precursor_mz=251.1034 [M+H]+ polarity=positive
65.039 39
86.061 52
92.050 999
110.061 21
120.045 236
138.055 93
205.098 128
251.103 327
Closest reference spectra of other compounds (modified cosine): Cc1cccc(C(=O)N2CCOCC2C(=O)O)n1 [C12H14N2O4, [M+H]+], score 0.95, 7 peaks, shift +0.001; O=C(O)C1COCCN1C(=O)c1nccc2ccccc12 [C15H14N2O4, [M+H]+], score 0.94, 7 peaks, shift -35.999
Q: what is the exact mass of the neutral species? 250.0954
What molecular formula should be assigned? C12H14N2O4
What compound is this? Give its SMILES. C1COC(C(=O)O)CN1C(=O)c1ncccc1C
Instrument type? Bruker timsTOF Pro 2
Which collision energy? stepped 20/40/60 eV
Collision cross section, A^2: 150.4
